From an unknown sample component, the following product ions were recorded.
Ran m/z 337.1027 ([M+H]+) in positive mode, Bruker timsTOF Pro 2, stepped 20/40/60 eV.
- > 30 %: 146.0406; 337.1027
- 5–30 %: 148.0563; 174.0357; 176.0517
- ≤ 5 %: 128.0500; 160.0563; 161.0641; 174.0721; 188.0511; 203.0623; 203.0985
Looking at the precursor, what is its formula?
C16H18FN2O3S+
Write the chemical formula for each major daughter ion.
188.0511 C11H7FNO+, 176.0517 C10H7FNO+, 174.0357 C10H5FNO+, 148.0563 C9H7FN+, 146.0406 C9H5FN+
Neutral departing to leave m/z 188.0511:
C5H11NO2S
Empirical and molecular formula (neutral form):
C16H17FN2O3S
How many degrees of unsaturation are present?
9
Groups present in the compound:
amide; benzene ring; pyridine; aryl fluoride
Can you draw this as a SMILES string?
O=S1(=O)CCN(C(=O)c2cnc3ccc(F)cc3c2)CCC1C
Which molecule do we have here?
4-(6-fluoroquinoline-3-carbonyl)-7-methyl-1lambda6,4-thiazepane-1,1-dione
